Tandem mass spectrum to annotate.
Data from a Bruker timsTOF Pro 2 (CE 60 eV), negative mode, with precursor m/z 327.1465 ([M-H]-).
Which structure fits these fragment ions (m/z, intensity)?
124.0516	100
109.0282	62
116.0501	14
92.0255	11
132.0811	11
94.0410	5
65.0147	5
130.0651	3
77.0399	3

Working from [M-H]-: M = 327.1465 + 1.0073 = 328.1538 Da.
45 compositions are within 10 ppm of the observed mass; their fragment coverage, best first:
C17H20N4O3 +0.7 ppm, 100%
C15H17FN8 -6.8 ppm, 100%
C13H16N10O +8.9 ppm, 100%
Fragment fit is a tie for C17H20N4O3 and C15H17FN8. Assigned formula C17H20N4O3 (+0.7 ppm, RDBE 10).
Annotated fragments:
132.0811 C9H10N-, loss of C8H9N3O3
124.0516 C5H6N3O-, loss of C12H13NO2
116.0501 C8H6N-, loss of C9H13N3O3
109.0282 C6H5O2-, loss of C11H14N4O
92.0255 C4H2N3-, loss of C13H17NO3
Which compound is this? N-(2-methoxypyrimidin-4-yl)-2-methyl-6-phenylmorpholine-4-carboxamide, C17H20N4O3, SMILES COc1nccc(NC(=O)N2CC(C)OC(c3ccccc3)C2)n1.
Record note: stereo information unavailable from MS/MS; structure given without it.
